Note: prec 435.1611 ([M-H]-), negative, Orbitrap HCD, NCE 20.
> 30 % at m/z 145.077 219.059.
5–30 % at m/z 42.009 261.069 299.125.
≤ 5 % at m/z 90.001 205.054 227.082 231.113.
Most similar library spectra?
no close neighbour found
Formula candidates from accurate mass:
C22H24N6O2S (+0.5 ppm), C15H27ClFN8O2P (+3.8 ppm), C16H35Cl2FN4S2 (+4.5 ppm); 100 CHNOPSFCl formulas within 5 ppm
Formula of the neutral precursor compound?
C22H24N6O2S
Which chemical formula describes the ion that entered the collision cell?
C22H23N6O2S-
Key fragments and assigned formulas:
261.069 C13H13N2O2S-, 219.059 C11H11N2OS-, 145.077 C9H9N2-
Assigned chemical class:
Tetrazoles
Structure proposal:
CCc1ccccc1-n1nnnc1SCC(=O)NCCc1c[nH]c2cc(OC)ccc12
